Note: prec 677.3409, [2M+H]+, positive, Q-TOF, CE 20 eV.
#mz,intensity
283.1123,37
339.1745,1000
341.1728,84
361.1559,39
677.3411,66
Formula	C17H26N2O3S
Rdbe	6
